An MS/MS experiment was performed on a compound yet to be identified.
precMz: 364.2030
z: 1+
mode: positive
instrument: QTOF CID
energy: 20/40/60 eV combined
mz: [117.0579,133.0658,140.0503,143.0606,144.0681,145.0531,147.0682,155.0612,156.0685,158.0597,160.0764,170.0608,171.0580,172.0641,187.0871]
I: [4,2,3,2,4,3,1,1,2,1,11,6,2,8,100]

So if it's [M+H]+, the molecule itself is 364.2030 - 1.0073 = 363.1957 Da.
Mass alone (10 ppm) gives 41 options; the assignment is C22H25N3O2, error +2.9 ppm, RDBE 12.
So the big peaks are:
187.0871 C11H11N2O+, loss of C11H15NO
172.0641 C10H8N2O+, loss of C12H18NO
170.0608 C11H8NO+, loss of C11H18N2O
160.0764 C10H10NO+, loss of C12H16N2O
144.0681 C9H8N2+, loss of C13H18NO2
Structural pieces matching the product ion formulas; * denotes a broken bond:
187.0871 *Cc1c[nH]nc1-c1ccc(OC)cc1
172.0641 *c1c[nH]nc1-c1ccc(OC)cc1
144.0681 *c1ccc(-c2n[nH]cc2*)cc1
Taken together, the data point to {[3-(4-methoxyphenyl)-1H-pyrazol-4-yl]methyl}({[(2R,3S)-2-phenyloxolan-3-yl]methyl})amine (C22H25N3O2; c1cc(OC)ccc1-c1n[nH]cc1CNCC1CCOC1c1ccccc1).
